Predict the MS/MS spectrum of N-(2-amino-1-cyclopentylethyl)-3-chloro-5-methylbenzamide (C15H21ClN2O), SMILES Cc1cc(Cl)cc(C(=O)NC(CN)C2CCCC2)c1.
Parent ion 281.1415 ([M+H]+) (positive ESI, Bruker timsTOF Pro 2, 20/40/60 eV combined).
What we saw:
Major (> 30 %):
125.0159,153.0112,264.1161
Moderate (5–30 %):
89.0394,95.0865,170.0372,281.1419
Minor (≤ 5 %):
99.0003,127.0318,152.0269,182.0371
